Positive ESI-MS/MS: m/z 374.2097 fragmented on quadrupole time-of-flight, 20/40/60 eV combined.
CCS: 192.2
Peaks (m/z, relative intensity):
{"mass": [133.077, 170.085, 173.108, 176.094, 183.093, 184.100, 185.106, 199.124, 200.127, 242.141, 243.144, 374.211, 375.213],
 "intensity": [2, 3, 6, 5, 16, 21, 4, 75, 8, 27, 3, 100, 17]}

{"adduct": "[M+H]+", "neutral_mass": "373.2015", "fragments": "242.141 C13H16N5+, 199.124 C13H15N2+, 184.100 C12H12N2+", "formula": "C21H23N7", "smiles": "Cc1ccc2[nH]c(C3CCCN(c4ncnc5c4ncn5C4CC4)C3)nc2c1", "name": "9-cyclopropyl-6-[3-(5-methyl-1H-1,3-benzodiazol-2-yl)piperidin-1-yl]-9H-purine"}
